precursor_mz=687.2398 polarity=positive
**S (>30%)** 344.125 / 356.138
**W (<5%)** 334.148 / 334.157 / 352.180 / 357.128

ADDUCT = [2M+H]+
FORMULA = C17H17N3O5
FRAGMENTS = 344.125 C17H18N3O5+
INSTRUMENT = Bruker timsTOF Pro 2
COLLISION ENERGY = 20 eV
CCS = 253.8
